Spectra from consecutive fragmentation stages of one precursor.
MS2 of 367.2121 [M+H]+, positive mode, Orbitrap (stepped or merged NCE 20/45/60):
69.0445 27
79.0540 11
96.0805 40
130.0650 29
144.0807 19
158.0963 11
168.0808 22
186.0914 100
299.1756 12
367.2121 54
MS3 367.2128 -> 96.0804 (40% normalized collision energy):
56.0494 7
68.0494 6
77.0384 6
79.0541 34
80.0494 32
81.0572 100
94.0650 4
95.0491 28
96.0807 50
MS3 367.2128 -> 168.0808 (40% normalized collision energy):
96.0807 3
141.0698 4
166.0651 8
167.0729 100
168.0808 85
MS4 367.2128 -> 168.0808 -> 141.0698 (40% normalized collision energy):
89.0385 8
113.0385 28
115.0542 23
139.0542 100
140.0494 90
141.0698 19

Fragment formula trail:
C21H27N4O2+ -(C15H17N3O2)-> C6H10N+
C21H27N4O2+ -(C9H17N3O2)-> C12H10N+ -(CHN)-> C11H9+
formula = C21H26N4O2
smiles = C(CCc1c[nH]c2ccccc12)C(=O)NC1CC(Cn2ccnc2)CC1O
